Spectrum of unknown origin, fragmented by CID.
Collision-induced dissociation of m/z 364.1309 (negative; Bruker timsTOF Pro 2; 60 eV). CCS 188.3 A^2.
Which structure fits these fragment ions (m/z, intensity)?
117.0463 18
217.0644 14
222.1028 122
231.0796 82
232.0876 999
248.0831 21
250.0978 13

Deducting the [M-H]- adduct from the precursor gives 364.1309 + 1.0073 = 365.1382 Da.
Accurate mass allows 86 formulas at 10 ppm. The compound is C20H19N3O4 (+1.7 ppm, 13 rings plus double bonds).
The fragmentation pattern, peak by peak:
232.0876 C15H10N3-, loss of C5H8O4
222.1028 C14H12N3-, loss of C6H6O4
Interpreted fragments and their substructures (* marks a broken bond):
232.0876 *Nc1cc(C)ccc1-c1nc2ccccc2nc1*
Pretty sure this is Cc1ccc(-c2nc3ccccc3nc2O)c(NC(=O)CCCC(=O)O)c1 - formula checks out as C20H19N3O4.
